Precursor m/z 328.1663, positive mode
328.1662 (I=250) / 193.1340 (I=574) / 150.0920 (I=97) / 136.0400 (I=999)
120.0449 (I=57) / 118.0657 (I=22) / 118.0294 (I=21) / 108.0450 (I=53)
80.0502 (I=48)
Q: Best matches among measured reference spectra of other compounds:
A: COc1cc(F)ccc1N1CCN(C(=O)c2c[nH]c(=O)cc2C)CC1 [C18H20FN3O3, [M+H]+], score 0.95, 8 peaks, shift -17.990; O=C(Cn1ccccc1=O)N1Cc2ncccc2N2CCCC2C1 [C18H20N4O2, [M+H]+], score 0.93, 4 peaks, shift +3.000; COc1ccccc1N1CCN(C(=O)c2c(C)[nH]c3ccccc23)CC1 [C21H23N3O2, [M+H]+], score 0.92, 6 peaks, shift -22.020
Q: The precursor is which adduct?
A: [M+H]+
Q: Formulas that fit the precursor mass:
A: C18H21N3O3 (+2.2 ppm), C10H26ClN7OS (-5.5 ppm), C11H26N3O6P (+9.5 ppm); 36 CHNOPSFCl formulas within 10 ppm
Q: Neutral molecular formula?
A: C18H21N3O3
Q: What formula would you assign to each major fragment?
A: 193.1340 C11H17N2O+, 150.0920 C9H12NO+, 136.0400 C7H6NO2+
Q: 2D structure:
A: COc1ccccc1N1CCN(C(=O)c2c[nH]c(=O)cc2C)CC1
Q: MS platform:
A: Bruker timsTOF Pro 2
Q: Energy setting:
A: stepped 20/40/60 eV
Q: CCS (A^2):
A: 183.2
